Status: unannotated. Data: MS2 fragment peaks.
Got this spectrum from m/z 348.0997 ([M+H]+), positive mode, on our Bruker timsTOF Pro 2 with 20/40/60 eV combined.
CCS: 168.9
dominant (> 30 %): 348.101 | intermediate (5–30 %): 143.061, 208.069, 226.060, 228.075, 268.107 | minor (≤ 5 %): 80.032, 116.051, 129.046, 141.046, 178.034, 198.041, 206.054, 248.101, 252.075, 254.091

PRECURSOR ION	C14H17F3N3O2S+
FORMULA	C14H16F3N3O2S
SMILES	O=S(C)(=O)CC(C)N(C)c1nc(C(F)(F)F)nc2ccccc12
